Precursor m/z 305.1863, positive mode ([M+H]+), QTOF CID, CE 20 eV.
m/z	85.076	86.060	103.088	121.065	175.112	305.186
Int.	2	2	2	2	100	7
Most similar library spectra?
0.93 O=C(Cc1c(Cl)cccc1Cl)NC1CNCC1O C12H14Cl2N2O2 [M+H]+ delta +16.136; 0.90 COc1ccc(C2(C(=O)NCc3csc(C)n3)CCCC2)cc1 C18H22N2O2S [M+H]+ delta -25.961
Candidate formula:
C17H24N2O3
Label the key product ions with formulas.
175.112 C12H15O+
Propose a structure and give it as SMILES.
COc1ccc(C2(C(=O)NCCNC(C)=O)CCCC2)cc1
